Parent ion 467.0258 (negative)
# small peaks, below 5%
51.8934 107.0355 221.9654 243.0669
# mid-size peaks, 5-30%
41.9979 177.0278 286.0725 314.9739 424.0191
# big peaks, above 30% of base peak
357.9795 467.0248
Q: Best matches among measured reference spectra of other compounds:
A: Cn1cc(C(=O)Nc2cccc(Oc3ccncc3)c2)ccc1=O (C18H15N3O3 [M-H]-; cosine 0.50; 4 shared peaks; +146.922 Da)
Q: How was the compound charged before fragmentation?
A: [M-H]-
Q: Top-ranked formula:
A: C20H14BrFN6O2
Q: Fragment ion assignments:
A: 357.9795 C13H7BrN6O2-, 41.9979 CNO-
Q: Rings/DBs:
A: 16
Q: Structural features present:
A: benzene ring; imidazole; pyrimidine; aryl fluoride; aryl bromide
Q: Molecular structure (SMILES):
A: c12nnc(-c3ccc(Br)cc3)n1c1c(c(=O)[nH]c(=O)n1C)n2Cc1ccc(F)cc1
Q: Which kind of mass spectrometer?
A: Orbitrap ID-X
Q: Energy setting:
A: 20% (normalized)
